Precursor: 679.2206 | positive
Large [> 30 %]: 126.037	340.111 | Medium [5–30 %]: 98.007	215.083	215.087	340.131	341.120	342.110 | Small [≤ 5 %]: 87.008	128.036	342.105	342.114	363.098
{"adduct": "[2M+H]+", "formula": "C15H21N3O2S2", "groups": "aniline nitrogen; sulfonamide; benzene ring; thiazole", "smiles": "Cc1ccc(S(=O)(=O)NC(C)(C)c2nccs2)cc1N(C)C", "instrument": "Bruker timsTOF Pro 2", "collision_energy": "stepped 20/40/60 eV", "ccs": "255.3"}
